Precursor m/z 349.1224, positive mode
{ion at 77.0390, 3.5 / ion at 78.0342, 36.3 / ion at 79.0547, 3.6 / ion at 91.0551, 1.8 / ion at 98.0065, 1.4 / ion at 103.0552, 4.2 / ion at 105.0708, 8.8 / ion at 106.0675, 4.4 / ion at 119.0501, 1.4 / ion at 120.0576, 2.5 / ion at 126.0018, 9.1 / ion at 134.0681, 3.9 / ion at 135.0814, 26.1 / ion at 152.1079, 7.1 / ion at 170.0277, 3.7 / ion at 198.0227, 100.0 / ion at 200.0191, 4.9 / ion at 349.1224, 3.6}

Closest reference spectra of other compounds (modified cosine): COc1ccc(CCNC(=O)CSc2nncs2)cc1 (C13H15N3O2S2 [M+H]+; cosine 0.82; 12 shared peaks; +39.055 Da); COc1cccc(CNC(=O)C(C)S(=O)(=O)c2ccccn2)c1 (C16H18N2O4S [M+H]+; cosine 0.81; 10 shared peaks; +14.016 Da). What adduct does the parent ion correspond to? [M+H]+. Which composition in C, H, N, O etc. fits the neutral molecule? C17H20N2O4S. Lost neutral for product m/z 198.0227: C9H13NO. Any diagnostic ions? 77.0390 = phenyl. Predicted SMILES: c1cc(CCNC(=O)C(C)S(=O)(=O)c2ccccn2)ccc1OC. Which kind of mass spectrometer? Bruker timsTOF Pro 2. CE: 20/40/60 eV combined. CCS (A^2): 178.0.
